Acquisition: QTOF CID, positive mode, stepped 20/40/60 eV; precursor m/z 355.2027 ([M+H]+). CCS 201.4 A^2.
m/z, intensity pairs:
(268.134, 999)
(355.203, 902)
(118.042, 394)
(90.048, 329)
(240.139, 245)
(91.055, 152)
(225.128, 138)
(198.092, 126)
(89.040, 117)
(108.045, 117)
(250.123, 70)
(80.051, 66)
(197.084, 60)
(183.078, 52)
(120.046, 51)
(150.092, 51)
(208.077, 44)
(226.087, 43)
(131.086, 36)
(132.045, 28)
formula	C21H26N2O3
smiles	CCCOc1ccccc1NC(=O)c1ccc(CN2CCOCC2)cc1
name	4-[(morpholin-4-yl)methyl]-N-(2-propoxyphenyl)benzamide
